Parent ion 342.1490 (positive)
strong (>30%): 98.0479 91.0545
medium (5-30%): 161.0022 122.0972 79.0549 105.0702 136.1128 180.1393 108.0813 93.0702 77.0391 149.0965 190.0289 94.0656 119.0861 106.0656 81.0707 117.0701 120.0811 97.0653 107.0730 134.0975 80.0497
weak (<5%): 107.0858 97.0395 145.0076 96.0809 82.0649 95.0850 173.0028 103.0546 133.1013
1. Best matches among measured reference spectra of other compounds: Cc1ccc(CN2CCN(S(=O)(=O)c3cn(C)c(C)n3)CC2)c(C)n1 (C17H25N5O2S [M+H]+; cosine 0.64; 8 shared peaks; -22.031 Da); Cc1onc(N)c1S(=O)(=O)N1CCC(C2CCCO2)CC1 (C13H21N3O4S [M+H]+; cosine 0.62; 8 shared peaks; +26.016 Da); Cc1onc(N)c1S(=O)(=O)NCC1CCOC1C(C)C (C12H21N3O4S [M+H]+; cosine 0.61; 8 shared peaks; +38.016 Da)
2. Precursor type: [M+H]+
3. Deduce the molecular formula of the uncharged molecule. C15H23N3O4S
4. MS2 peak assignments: 180.1393 C11H18NO+; 161.0022 C4H5N2O3S+; 136.1128 C9H14N+; 122.0972 C8H12N+; 105.0702 C8H9+; 98.0479 C4H6N2O+; 91.0545 C7H7+; 79.0549 C6H7+
5. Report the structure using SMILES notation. Cc1onc(N)c1S(=O)(=O)N1CC2(CCOCC2)C2CCCC21
6. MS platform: Bruker timsTOF Pro 2
7. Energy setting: 60 eV
8. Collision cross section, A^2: 177.7
